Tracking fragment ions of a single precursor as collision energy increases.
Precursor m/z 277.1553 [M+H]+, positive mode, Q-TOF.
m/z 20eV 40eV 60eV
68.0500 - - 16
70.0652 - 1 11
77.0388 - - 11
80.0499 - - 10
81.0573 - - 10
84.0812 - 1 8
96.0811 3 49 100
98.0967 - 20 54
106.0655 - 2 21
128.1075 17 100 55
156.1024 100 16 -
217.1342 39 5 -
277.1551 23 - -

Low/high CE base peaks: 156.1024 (C8H14NO2+) / 96.0811 (C6H10N+).
1. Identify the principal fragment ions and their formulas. 217.1342 C13H17N2O+; 156.1024 C8H14NO2+; 128.1075 C7H14NO+; 106.0655 C7H8N+; 98.0967 C6H12N+; 96.0811 C6H10N+; 81.0573 C5H7N+; 77.0388 C6H5+
2. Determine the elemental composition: C15H20N2O3
3. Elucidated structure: COC(=O)C1CCCCN1CC(=O)Nc1ccccc1
